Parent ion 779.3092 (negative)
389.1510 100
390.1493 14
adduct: [2M-H]-
formula: C23H22N2O4
fragments: 389.1510 C23H21N2O4-
instrument: Bruker timsTOF Pro 2
collision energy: 20 eV
ccs: 261.0
